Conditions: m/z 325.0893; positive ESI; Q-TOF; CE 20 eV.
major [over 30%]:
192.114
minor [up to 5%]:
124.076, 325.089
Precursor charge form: [M+H]+. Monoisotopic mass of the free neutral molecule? 324.0812. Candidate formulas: C13H15F3O6 (-0.2 ppm), C7H16F4N6S2 (+1.9 ppm), C14H17ClN4OS (+2.7 ppm); 78 CHNOPSFCl formulas within 10 ppm. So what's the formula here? C14H17ClN4OS. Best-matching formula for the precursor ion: C14H18ClN4OS+. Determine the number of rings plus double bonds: 8. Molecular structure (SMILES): O=C(Nc1ccsc1Cl)N1CCC(Cn2cccn2)CC1.
